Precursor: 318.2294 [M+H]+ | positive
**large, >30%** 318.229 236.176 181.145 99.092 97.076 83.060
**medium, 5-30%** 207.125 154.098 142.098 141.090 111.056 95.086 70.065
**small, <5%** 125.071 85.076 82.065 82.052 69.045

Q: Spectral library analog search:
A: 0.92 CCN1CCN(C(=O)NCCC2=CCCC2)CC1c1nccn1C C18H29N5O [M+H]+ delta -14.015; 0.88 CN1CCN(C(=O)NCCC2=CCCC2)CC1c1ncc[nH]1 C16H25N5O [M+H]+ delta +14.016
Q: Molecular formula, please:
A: C17H27N5O
Q: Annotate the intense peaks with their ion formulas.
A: 236.176 C13H22N3O+, 181.145 C9H17N4+, 142.098 C6H12N3O+, 111.056 C5H7N2O+, 99.092 C5H11N2+, 97.076 C5H9N2+, 83.060 C4H7N2+, 70.065 C4H8N+
Q: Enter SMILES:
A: C1C=C(CCNC(=O)N2CCN(C)C(c3nccn3C)C2)CC1
Q: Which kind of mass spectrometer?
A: Bruker timsTOF Pro 2
Q: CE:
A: 20/40/60 eV combined
Q: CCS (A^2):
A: 177.2
